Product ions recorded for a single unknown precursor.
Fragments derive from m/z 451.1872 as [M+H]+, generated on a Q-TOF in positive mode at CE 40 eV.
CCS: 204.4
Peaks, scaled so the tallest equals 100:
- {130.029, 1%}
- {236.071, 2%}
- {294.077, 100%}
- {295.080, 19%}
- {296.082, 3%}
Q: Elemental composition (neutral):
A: C25H26N2O6
Q: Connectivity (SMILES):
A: CCOC(=O)C1CCCN(C(=O)c2cc(CN3C(=O)c4ccccc4C3=O)ccc2OC)C1
